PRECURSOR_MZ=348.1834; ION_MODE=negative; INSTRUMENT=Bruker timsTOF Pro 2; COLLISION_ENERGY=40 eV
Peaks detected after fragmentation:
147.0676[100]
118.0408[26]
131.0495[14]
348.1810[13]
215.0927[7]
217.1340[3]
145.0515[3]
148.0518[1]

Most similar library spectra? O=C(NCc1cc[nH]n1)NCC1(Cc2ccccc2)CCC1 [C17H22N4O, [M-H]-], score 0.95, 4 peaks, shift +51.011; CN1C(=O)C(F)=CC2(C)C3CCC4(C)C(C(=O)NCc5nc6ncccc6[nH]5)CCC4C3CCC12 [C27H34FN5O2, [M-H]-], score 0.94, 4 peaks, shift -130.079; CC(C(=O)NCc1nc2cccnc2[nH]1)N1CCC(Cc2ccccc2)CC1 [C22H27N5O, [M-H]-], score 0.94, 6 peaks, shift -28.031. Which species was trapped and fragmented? [M-H]-. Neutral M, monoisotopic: 349.1903. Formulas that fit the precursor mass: C20H23N5O (+1.2 ppm), C14H25F2N5O3 (-5.4 ppm), C18H33Cl2NO (-9.3 ppm); 30 CHNOPSFCl formulas within 10 ppm. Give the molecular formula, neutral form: C20H23N5O. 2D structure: CC1CN(Cc2ccccc2)CC1C(=O)NCc1nc2cccnc2[nH]1. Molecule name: (3S,4S)-1-benzyl-N-({3H-imidazo[4,5-b]pyridin-2-yl}methyl)-4-methylpyrrolidine-3-carboxamide.
